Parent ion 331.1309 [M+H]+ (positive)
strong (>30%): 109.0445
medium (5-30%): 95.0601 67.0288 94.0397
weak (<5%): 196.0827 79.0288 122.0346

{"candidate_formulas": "C15H15FN6O2 (-1.3 ppm), C9H23ClN6O3S (-1.4 ppm), C12H21F3N2O3S (+3.4 ppm); 34 CHNOPSFCl formulas within 5 ppm", "formula": "C15H15FN6O2", "diagnostic_ions": "109.0445 = fluorobenzyl", "smiles": "CCn1nnc2c(=O)n(CC(=O)NCc3ccc(F)cc3)cnc21", "instrument": "Orbitrap ID-X", "collision_energy": "NCE 60%"}
